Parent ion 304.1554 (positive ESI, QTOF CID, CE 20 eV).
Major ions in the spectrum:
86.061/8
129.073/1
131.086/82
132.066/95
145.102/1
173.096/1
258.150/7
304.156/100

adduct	[M+H]+
formula	C17H21NO4
smiles	O=C(O)C1CN(C(=O)CC2CCCc3ccccc32)CCO1
